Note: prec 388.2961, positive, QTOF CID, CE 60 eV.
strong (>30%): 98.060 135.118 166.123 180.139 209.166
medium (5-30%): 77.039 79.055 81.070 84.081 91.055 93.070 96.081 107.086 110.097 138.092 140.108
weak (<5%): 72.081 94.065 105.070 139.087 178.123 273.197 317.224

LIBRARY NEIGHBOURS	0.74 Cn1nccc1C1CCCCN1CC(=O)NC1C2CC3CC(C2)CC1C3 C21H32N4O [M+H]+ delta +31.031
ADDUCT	[M+H]+
FORMULA	C23H37N3O2
GROUPS	amide; tertiary amine; piperidine; pyrrolidine
SMILES	O=C(CN1CCC(CC(=O)N2CCCC2)CC1)NC1C2CC3CC(C2)CC1C3
